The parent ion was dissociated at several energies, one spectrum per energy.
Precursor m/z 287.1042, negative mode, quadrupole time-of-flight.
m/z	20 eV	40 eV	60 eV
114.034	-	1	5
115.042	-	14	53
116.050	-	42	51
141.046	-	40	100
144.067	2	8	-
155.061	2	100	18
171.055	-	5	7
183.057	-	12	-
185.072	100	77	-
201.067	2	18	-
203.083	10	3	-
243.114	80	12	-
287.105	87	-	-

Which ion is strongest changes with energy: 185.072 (C11H9N2O-) at the low end, 141.046 (C9H5N2-) at the high end.
adduct	[M-H]-
formula	C15H16N2O4
smiles	O=C(O)CC1COCCN1C(=O)c1cccc2[nH]ccc12
